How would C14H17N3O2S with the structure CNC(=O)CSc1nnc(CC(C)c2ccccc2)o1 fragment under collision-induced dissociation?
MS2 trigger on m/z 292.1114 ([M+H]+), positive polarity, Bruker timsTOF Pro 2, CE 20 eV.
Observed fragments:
76.021/3% "C2H6NS+";104.017/18% "C3H6NOS+";105.070/100% "C8H9+";110.071/4%;115.055/3%;116.050/15%;117.070/10% "C9H9+";144.081/37%;145.101/4%;147.023/3%;173.108/8%;187.087/10% "C11H11N2O+";189.103/9% "C11H13N2O+";201.103/11%;233.074/6% "C12H13N2OS+";235.090/10% "C12H15N2OS+";261.070/38% "C13H13N2O2S+";263.068/2%;292.112/52% "C14H18N3O2S+"
Ion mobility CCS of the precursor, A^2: 166.0
